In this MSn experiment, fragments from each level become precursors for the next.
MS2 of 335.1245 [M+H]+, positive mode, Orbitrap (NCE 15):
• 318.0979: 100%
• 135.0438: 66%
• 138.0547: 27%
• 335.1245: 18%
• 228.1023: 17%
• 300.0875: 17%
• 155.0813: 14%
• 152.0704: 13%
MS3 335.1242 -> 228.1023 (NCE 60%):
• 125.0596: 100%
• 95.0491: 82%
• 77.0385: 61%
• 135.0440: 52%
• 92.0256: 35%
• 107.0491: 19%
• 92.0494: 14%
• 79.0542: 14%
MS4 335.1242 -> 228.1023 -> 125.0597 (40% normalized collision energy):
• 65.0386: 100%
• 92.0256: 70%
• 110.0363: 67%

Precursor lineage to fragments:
C16H19N2O6+ -(C2H5NO4)-> C14H14NO2+ -(C7H5N)-> C7H9O2+
- What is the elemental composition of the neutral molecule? C16H18N2O6
- What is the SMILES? COc1cccc(C(=O)NC2CC(N)(C(=O)O)C3C(C(=O)O)C23)c1
